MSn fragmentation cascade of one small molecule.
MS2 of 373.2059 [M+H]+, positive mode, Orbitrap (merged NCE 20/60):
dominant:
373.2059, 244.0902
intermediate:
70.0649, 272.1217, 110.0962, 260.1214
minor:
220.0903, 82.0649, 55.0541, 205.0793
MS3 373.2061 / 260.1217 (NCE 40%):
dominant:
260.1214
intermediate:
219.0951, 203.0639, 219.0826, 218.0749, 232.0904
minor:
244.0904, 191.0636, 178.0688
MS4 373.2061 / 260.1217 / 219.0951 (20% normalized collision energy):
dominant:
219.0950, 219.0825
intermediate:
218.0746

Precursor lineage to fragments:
C20H29N4OS+, minus C6H11NO gives C14H18N3S+, minus C2H3N gives C12H15N2S+
1. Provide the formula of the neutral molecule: C20H28N4OS
2. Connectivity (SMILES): Cc1nc(NC2CCN(C3CCOCC3)C2)c2c3c(sc2n1)CCCC3
